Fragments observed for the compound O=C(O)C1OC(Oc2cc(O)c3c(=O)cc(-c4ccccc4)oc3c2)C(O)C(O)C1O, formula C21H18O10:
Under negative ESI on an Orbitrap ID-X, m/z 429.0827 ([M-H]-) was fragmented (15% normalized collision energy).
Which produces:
Peak m/z	Height
59.0137	5
75.0087	2
85.0294	9
95.0138	4
99.0088	4
103.0036	8
113.0244	100
117.0194	2
129.0193	2
157.0143	3
175.0247	66
253.0500	90
429.0814	45
